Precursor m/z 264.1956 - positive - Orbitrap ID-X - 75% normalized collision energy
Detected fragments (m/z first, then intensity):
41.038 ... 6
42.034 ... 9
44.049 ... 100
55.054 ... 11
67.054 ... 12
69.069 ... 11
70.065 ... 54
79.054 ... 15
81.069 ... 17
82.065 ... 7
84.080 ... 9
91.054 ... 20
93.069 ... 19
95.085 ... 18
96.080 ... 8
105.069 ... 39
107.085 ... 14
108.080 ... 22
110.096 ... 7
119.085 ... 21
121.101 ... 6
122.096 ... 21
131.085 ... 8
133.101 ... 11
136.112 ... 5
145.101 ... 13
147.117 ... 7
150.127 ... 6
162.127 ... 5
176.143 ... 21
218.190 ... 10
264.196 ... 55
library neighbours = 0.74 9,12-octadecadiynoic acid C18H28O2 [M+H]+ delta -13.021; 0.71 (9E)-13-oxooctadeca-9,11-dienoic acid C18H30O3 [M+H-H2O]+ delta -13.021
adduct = [M+H]+
formula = C16H25NO2
class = Indoles and derivatives
groups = lactone, tertiary amine, pyrrolidine
smiles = CC(C)C1C2OC(=O)C1C1CCC3CN(C)C2C31C
name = Dendrobine
reported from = Dendrobium nobile, Dendrobium linawianum, Dendrobium chrysanthum
